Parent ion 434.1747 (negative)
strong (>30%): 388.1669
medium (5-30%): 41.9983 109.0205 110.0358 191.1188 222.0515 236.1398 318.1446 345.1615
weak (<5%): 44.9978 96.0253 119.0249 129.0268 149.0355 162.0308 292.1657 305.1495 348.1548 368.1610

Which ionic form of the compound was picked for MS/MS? [M+HCOO]-. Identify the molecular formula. C17H25F2N3O5. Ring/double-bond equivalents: 6. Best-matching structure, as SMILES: CCCC(CCC)C(=O)Nc1ccn(C2OC(CO)C(O)C2(F)F)c(=O)n1. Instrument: Orbitrap ID-X, MSn scans merged into one pseudo-MS2. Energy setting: merged NCE 15/20/40/60.
